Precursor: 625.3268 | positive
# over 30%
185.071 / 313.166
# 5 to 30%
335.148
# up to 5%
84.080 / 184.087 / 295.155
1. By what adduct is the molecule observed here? [2M+H]+
2. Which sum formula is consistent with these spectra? C17H20N4O2
3. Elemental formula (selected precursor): C34H41N8O4+
4. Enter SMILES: Cc1ccn(-c2ccc(C(=O)NC3CCCCNC3=O)cc2)n1
5. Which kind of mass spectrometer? Bruker timsTOF Pro 2
6. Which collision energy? stepped 20/40/60 eV
7. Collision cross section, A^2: 248.1
